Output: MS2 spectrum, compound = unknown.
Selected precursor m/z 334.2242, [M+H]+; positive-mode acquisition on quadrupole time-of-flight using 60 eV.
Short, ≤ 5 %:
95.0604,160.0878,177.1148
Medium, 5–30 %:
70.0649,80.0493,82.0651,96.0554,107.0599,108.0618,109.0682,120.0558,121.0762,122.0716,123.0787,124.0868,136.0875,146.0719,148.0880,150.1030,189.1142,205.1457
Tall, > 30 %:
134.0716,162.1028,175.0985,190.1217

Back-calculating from [M+H]+, 334.2242 - 1.0073 yields a neutral mass of 333.2169 Da.
12 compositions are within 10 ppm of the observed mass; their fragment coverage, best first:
C17H27N5O2 +1.3 ppm, 97%
C12H25F2N9 -9.5 ppm, 53%
C14H28FN5O3 -2.1 ppm, 47%
C15H32N3O3P -3.6 ppm, 44%
C16H32ClN3O2 -4.1 ppm, 34%
The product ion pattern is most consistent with C17H27N5O2 (mass error +1.3 ppm, RDBE 7).
Sub-formulas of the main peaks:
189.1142 C10H13N4+, loss of C7H15NO2
175.0985 C9H11N4+, loss of C8H17NO2
162.1028 C9H12N3+, loss of C8H16N2O2
150.1030 C8H12N3+, loss of C9H16N2O2
134.0716 C7H8N3+, loss of C10H20N2O2
124.0868 C6H10N3+, loss of C11H18N2O2
82.0651 C5H8N+, loss of C12H20N4O2
80.0493 C5H6N+, loss of C12H22N4O2
70.0649 C4H8N+, loss of C13H20N4O2
Cleaved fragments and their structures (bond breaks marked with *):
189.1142 *N1CCN(c2cc(C3CC3)n[nH]2)CC1
124.0868 *N(*)c1cc(C2CC2)n[nH]1
The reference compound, CC1CN(C(=O)CN2CCN(c3cc(C4CC4)n[nH]3)CC2)CCO1, has the formula C17H27N5O2.
A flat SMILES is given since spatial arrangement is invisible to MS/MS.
